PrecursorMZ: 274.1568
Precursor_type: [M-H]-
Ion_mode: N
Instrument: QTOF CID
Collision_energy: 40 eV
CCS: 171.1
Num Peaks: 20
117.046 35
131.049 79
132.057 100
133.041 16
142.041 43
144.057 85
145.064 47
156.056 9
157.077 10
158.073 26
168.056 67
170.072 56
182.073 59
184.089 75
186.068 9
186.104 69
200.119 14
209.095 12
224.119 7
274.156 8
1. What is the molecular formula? C15H21N3O2
2. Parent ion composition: C15H20N3O2-
3. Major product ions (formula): 184.089 C11H10N3-, 144.057 C8H6N3-, 132.057 C7H6N3-
4. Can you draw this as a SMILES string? COCC1CN(c2nc3ccccc3[nH]2)CC(C)(C)O1
